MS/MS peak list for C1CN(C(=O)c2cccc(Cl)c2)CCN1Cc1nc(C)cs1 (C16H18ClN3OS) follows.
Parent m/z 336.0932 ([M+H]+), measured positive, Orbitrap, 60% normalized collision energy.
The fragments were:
<peaks>
[72.003,4%]
[98.084,5%] [C5H10N2+]
[112.021,24%] [C5H6NS+]
[129.010,3%]
[138.994,100%] [C7H4ClO+]
[182.037,17%] [C9H9ClNO+]
[208.053,7%] [C11H11ClNO+]
[237.079,9%] [C12H14ClN2O+]
</peaks>
